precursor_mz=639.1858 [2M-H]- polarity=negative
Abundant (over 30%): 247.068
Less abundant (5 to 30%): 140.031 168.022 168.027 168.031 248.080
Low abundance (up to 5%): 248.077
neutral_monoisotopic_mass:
320.0972
What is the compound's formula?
C16H14F2N2O3
Which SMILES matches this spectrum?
O=C(O)CCN(Cc1ccc(F)c(F)c1)C(=O)c1cccnc1
MS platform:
Bruker timsTOF Pro 2
Which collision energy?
60 eV
Collision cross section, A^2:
243.6
